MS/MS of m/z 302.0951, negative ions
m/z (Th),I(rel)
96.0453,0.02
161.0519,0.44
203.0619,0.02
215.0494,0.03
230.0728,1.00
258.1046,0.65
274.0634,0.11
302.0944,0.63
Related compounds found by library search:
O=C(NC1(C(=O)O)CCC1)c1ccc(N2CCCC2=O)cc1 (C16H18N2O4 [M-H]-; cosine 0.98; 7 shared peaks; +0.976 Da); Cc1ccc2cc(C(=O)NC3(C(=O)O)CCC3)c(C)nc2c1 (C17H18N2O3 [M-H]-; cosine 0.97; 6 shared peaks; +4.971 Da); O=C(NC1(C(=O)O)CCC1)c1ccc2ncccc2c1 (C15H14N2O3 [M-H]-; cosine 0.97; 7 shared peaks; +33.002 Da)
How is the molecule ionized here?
[M-H]-
What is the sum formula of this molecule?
C15H14FN3O3
Fragmentation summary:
274.0634 C13H9FN3O3-, 258.1046 C14H13FN3O-, 161.0519 C9H6FN2-
Enter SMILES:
c1(-n2cccn2)ccc(C(=O)NC2(C(=O)O)CCC2)cc1F
Exam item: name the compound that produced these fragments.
1-[3-fluoro-4-(1H-pyrazol-1-yl)benzamido]cyclobutane-1-carboxylic acid
Which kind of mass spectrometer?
Bruker timsTOF Pro 2
CE:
20 eV
Collision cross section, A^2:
175.1
